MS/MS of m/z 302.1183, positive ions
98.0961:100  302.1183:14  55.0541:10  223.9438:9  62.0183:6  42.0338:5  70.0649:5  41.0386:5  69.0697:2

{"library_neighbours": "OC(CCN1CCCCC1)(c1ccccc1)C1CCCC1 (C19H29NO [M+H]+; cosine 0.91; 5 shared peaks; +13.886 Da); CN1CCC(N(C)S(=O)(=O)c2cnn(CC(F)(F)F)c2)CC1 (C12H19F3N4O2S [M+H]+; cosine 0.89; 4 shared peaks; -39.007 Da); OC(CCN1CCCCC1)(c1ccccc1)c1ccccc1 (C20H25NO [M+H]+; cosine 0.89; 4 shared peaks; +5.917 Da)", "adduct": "[M+H]+", "formula": "C13H15N7S", "rdbe": "10", "smiles": "c1cnc(-c2nn3c(CN4CCCCC4)nnc3s2)cn1", "instrument": "Orbitrap ID-X, MSn scans merged into one pseudo-MS2", "collision_energy": "NCE 15/20/40/60 merged"}
